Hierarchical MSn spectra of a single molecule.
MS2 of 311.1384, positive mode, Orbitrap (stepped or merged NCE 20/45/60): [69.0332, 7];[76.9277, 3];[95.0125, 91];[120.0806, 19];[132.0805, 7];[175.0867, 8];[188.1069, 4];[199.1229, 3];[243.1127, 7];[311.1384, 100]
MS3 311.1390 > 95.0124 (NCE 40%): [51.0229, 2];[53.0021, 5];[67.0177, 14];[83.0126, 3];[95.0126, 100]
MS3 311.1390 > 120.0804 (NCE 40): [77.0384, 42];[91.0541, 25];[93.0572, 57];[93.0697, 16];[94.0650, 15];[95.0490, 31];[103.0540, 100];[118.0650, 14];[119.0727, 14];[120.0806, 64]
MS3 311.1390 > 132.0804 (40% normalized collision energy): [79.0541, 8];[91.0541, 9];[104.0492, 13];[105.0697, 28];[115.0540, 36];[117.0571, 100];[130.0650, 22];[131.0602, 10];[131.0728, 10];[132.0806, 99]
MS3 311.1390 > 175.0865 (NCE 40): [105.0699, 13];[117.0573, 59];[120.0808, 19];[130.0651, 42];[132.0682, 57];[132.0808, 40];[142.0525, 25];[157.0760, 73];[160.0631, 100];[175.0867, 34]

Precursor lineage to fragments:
C18H19N2O3+ -(C13H16N2O)-> C5H3O2+
C18H19N2O3+ -(C10H9NO3)-> C8H10N+
C18H19N2O3+ -(C9H9NO3)-> C9H10N+
C18H19N2O3+ -(C8H8O2)-> C10H11N2O+
Adduct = [M+H]+
Formula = C18H18N2O3
Smiles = O=C(Nc1ccc2c(c1)CN(C(=O)c1ccco1)CC2)C1CC1
